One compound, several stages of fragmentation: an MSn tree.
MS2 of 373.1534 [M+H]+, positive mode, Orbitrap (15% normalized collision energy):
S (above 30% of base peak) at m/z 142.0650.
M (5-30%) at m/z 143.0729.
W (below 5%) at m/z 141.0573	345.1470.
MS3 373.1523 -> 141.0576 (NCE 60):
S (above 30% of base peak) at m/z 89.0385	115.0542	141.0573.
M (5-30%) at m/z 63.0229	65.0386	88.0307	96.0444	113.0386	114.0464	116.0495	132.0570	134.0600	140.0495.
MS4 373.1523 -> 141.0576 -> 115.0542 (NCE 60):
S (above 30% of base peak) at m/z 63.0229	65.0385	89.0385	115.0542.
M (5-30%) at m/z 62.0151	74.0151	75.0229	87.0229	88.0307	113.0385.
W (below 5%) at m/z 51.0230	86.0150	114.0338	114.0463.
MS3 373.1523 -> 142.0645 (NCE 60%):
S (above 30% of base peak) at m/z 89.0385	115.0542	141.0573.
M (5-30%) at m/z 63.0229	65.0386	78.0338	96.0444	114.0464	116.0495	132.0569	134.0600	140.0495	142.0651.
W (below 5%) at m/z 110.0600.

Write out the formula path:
C19H17N8O+ -(C9H10N7O)-> C10H7N+ -(CN)-> C9H7+
C19H17N8O+ -(C9H9N7O)-> C10H8N+
{"formula": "C19H16N8O", "class": "Quinolines and derivatives", "smiles": "OCCn1cc(-c2cnc3nnn(Cc4ccc5ncccc5c4)c3n2)cn1"}
